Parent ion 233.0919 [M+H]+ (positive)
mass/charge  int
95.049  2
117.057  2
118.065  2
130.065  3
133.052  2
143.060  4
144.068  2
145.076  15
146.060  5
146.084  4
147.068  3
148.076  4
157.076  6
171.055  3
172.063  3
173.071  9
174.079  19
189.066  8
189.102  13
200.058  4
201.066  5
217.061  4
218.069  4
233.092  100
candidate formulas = C12H12N2O3 (-0.7 ppm), C9H16ClF3O (+1.9 ppm), C6H13N6O2P (+3.7 ppm); 8 CHNOPSFCl formulas within 5 ppm
formula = C12H12N2O3
smiles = COc1ccccc1-n1ncc(C(=O)O)c1C
instrument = Orbitrap ID-X
collision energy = NCE 20/45/60 merged
